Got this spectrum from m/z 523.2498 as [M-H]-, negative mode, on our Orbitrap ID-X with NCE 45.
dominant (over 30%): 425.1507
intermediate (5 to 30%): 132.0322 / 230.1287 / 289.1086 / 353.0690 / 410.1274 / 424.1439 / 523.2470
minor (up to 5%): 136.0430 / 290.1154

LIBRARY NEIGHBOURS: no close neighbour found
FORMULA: C27H36N6O3S
CLASS: Benzene and substituted derivatives / Benzenesulfonamides
NAME: Fedratinib
SMILES: Cc1cnc(Nc2ccc(OCCN3CCCC3)cc2)nc1Nc1cccc(S(=O)(=O)NC(C)(C)C)c1
